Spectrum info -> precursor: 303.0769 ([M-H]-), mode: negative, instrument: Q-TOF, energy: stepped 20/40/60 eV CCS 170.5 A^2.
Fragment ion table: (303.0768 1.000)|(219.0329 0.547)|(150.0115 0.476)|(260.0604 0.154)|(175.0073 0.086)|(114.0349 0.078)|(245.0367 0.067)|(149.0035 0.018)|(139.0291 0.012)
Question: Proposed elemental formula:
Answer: C13H13ClN6O
Question: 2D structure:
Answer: CC(NC(=O)c1cc2ccc(Cl)cc2[nH]1)c1nnnn1C
Question: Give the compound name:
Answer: 6-chloro-N-[1-(1-methyl-1H-1,2,3,4-tetrazol-5-yl)ethyl]-1H-indole-2-carboxamide
